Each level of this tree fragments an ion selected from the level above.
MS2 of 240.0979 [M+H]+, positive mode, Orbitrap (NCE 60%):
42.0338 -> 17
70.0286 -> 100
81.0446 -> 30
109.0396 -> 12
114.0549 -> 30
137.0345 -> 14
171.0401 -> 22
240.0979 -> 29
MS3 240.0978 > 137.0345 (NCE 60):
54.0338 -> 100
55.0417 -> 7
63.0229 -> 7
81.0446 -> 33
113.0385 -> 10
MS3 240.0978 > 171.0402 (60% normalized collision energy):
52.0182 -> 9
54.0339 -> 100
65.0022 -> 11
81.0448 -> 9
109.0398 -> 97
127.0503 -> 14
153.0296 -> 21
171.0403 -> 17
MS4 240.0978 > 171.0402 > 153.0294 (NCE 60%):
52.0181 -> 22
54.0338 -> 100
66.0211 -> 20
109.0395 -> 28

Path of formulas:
C10H14N3O4+ -(C4H9NO2)-> C6H5N2O2+
{"formula": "C10H13N3O4", "smiles": "Cn1nc(C(=O)N2CCOCC2)cc1C(=O)O"}
